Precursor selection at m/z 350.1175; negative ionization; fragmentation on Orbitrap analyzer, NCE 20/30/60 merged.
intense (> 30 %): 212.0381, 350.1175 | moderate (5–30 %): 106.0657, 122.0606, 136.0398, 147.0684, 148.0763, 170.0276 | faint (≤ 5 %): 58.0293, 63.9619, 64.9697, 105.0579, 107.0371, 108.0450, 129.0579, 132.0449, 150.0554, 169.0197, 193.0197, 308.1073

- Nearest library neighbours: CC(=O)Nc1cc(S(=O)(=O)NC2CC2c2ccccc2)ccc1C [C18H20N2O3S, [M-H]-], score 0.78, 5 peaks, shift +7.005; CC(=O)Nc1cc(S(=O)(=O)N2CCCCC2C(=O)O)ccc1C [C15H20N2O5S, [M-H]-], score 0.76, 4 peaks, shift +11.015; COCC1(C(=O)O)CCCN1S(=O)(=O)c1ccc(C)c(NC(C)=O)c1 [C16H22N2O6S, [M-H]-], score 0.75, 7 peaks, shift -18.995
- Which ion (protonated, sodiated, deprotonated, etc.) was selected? [M-H]-
- Formula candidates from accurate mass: C14H23FNO6P (+0.2 ppm), C16H21N3O4S (-1.4 ppm), C24H17NO2 (-3.3 ppm), C8H21Cl2F2N9 (-4.9 ppm), C16H18FN3O5 (+4.9 ppm); 41 CHNOPSFCl formulas within 5 ppm
- Which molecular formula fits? C16H21N3O4S
- Label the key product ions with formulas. 212.0381 C9H10NO3S-; 148.0763 C9H10NO-; 147.0684 C9H9NO-
- SMILES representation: CC(=O)Nc1cc(S(=O)(=O)N2CCN(C3CC3)C(=O)C2)ccc1C
